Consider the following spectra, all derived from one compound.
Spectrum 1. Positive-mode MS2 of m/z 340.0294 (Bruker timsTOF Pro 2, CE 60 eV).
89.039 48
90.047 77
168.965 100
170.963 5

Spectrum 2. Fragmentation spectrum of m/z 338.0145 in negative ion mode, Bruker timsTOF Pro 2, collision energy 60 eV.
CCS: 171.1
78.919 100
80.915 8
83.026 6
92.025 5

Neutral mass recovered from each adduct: 339.0221 from 340.0294 as [M+H]+; 339.0218 from 338.0145 as [M-H]-.
Q: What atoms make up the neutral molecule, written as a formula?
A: C13H14BrN3O3
Q: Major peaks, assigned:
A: from the [M+H]+ precursor, 168.965 C7H6Br+; 90.047 C7H6+; 89.039 C7H5+
Q: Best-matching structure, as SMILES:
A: Cc1nonc1CN(CC(=O)O)Cc1cccc(Br)c1
Q: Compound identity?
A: 2-{[(3-bromophenyl)methyl][(4-methyl-1,2,5-oxadiazol-3-yl)methyl]amino}acetic acid
